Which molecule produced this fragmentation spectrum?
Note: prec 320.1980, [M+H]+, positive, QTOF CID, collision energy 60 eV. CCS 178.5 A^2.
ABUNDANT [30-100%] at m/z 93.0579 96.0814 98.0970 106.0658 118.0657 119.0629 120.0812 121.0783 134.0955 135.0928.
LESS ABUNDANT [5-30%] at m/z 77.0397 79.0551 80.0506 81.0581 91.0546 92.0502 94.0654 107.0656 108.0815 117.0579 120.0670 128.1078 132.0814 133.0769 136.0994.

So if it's [M+H]+, the molecule itself is 320.1980 - 1.0073 = 319.1907 Da.
formula_candidates=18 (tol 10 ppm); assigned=C17H25N3O3; error=+3.5 ppm; rdbe=7
Which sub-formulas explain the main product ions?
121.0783 C7H9N2+, loss of C10H17NO3
119.0629 C7H7N2+, loss of C10H19NO3
118.0657 C8H8N+, loss of C9H18N2O3
98.0970 C6H12N+, loss of C11H14N2O3
96.0814 C6H10N+, loss of C11H16N2O3
Record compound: N-[(3-ethylpyridin-4-yl)methyl]-2-(3-methoxy-2-oxoazepan-1-yl)acetamide [C17H25N3O3] CCc1cnccc1CNC(=O)CN1CCCCC(OC)C1=O
